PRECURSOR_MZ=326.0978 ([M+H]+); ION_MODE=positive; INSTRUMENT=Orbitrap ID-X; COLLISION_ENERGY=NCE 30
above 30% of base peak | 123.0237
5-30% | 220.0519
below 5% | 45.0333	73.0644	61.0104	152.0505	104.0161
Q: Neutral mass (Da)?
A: 325.0896
Q: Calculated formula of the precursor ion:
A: C14H17FN3O3S+
Q: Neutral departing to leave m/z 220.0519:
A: C4H10OS
Q: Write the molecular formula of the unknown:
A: C14H16FN3O3S
Q: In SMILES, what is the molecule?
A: CCOCCSc1nnc(CNC(=O)c2ccc(F)cc2)o1
